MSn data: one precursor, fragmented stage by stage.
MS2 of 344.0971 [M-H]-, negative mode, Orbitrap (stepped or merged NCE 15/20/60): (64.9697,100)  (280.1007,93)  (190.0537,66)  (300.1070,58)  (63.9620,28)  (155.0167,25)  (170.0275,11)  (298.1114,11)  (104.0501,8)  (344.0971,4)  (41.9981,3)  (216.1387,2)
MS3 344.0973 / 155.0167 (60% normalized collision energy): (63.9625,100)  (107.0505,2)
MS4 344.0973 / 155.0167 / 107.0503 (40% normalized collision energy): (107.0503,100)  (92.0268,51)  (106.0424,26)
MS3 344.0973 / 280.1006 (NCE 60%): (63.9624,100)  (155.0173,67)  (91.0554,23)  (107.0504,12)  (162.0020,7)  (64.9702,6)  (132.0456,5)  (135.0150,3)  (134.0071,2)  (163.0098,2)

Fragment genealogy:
C15H19FNO5S-, minus C8H12FNO3 gives C7H7O2S-, minus OS gives C7H7O-
C15H19FNO5S-, minus CHFO2 gives C14H18NO3S-
Q: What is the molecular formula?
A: C15H20FNO5S
Q: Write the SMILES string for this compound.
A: Cc1cc(C(=O)O)c(F)c(S(=O)(=O)NCC2CCOCC2C)c1
